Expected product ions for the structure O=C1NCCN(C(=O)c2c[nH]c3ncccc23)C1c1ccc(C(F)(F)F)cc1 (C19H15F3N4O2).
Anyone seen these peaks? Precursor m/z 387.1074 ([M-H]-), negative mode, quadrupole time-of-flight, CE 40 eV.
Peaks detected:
116.038:4[C7H4N2-] 117.045:5[C7H5N2-] 128.037:23[C8H4N2-] 142.040:6[C8H4N3-] 144.033:25[C8H4N2O-] 173.072:4[C10H9N2O-] 299.069:100 316.071:4[C16H9F3N3O-] 316.107:7[C17H13F3N3-] 317.079:10 343.059:78 344.103:7[C18H13F3N3O-]
CCS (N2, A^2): 190.2
